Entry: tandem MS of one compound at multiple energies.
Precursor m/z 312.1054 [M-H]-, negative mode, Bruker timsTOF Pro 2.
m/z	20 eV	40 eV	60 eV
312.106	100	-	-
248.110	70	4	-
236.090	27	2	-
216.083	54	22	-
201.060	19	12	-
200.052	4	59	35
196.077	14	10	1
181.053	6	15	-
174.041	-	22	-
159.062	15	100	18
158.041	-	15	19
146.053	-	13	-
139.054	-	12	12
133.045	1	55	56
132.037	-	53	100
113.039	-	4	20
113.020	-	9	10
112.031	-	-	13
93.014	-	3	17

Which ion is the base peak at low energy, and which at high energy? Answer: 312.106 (C15H16F2NO4-) and 132.037 (C9H5F-), respectively.
What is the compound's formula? C15H17F2NO4. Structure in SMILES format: COCCN(CC(=O)O)C(=O)C1CC1c1c(F)cccc1F.
